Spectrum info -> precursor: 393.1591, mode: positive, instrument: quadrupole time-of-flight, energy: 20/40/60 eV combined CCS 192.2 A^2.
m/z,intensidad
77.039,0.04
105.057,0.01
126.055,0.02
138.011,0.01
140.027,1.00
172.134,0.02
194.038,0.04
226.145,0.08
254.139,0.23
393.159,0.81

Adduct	[M+H]+
Formula	C20H25ClN2O4
Fragments	254.139 C13H20NO4+; 226.145 C12H20NO3+; 194.038 C10H9ClNO+; 140.027 C7H7ClN+; 77.039 C6H5+
Name	1-(2-chlorophenyl)-4-{3,8-dioxa-11-azaspiro[5.6]dodecane-11-carbonyl}pyrrolidin-2-one
Smiles	O=C(C1CC(=O)N(c2ccccc2Cl)C1)N1CCOCC2(CCOCC2)C1
